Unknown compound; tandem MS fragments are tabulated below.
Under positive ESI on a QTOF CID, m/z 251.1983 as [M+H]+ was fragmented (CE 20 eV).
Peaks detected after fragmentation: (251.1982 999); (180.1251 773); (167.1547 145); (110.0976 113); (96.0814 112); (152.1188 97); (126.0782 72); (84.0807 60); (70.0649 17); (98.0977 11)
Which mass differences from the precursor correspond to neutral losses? C4H9N (pyrrolidine) to 180.1251. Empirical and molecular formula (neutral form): C12H22N6. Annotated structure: C1CC(N2CCCC2)CCN1Cc1nnn(C)n1. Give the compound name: 1-[(2-methyl-2H-1,2,3,4-tetrazol-5-yl)methyl]-4-(pyrrolidin-1-yl)piperidine.
